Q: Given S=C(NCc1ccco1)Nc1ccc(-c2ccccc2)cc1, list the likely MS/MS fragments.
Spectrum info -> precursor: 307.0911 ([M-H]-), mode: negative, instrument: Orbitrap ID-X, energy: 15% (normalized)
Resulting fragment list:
57.975 287
138.001 100
168.081 999
307.090 985
